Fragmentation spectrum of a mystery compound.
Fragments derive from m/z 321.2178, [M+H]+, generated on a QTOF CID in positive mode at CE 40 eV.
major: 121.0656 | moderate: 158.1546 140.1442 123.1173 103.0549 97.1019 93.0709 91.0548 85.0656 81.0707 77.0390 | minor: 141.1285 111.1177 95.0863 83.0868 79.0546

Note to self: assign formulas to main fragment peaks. 158.1546 C9H20NO+; 123.1173 C9H15+; 121.0656 C8H9O+. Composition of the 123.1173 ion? C9H15+. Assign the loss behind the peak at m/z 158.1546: C9H9NO2. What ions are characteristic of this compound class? 91.0548 = benzyl/tropylium; 77.0390 = phenyl. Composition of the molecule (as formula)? C18H28N2O3. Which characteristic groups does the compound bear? phenol; urea; benzene ring. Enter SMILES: CC(NC(=O)NCC1CCOC1C(C)(C)C)c1cccc(O)c1.
